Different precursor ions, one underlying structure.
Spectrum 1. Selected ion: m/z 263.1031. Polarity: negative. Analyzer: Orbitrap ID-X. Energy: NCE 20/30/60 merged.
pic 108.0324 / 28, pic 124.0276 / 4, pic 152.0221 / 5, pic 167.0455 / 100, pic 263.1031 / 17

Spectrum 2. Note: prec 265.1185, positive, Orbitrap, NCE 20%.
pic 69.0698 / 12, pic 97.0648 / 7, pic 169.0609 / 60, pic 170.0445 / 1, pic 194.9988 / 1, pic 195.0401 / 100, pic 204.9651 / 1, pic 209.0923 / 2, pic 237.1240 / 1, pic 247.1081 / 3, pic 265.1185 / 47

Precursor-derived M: 264.1104 from 263.1031 as [M-H]-, 264.1112 from 265.1185 as [M+H]+.
FORMULA	C13H16N2O4
FRAGMENTS	from the [M-H]- precursor, 167.0455 C7H7N2O3-, 152.0221 C6H4N2O3-, 124.0276 C5H4N2O2-, 108.0324 C5H4N2O-
SMILES	COC(=O)c1cnc(NC(=O)C(C)C2CC2)c(O)c1
